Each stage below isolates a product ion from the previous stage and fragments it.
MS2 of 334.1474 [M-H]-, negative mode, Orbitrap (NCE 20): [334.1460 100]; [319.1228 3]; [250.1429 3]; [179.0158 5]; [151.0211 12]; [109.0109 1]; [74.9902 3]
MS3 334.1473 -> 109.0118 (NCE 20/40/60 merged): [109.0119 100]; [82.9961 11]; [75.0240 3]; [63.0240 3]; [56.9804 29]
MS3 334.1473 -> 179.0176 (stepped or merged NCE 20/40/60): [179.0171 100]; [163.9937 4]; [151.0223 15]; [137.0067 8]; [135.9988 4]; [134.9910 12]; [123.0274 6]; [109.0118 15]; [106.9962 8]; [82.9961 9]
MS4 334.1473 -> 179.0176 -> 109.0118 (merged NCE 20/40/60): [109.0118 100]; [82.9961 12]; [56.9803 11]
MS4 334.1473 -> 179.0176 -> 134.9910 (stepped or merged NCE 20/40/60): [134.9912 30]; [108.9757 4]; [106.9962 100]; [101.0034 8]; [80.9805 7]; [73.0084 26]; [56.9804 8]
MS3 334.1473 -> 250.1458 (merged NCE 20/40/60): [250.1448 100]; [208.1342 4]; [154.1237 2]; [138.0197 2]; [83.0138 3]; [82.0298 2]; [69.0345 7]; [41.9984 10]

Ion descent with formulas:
C18H24NO3S- -(C12H19NO3)-> C6H5S-
C18H24NO3S- -(C9H17NO)-> C9H7O2S- -(C3H2O2)-> C6H5S-
C18H24NO3S- -(C9H17NO)-> C9H7O2S- -(C2H4O)-> C7H3OS-
C18H24NO3S- -(C4H4S)-> C14H20NO3-
{"formula": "C18H25NO3S", "name": "4-acetyl-1-(2-ethylhexyl)-3-hydroxy-5-(2-thienyl)-1,5-dihydro-2H-pyrrol-2-one", "smiles": "CCCCC(CC)CN1C(=O)C(O)=C(C(C)=O)C1c1cccs1"}
